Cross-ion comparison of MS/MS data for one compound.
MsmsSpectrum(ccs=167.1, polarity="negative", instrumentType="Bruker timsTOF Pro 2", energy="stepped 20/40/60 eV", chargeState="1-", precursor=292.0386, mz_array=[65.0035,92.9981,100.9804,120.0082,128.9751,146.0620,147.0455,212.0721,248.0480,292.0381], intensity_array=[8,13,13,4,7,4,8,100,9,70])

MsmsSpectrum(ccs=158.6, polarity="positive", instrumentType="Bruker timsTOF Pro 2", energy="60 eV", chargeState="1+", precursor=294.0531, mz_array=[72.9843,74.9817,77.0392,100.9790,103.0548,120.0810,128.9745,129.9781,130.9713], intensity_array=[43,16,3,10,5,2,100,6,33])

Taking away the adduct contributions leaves 293.0459 from 292.0386 as [M-H]-, 293.0458 from 294.0531 as [M+H]+.
- Elemental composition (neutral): C14H12ClNO4
- Assign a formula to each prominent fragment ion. from the [M+H]+ precursor, 128.9745 C5H2ClO2+; 103.0548 C8H7+; 100.9790 C4H2ClO+; 77.0392 C6H5+; 72.9843 C3H2Cl+
- Tentative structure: O=C(NC(Cc1ccccc1)C(=O)O)c1ccc(Cl)o1
- Chemical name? (2R)-2-[(5-chlorofuran-2-yl)formamido]-3-phenylpropanoic acid
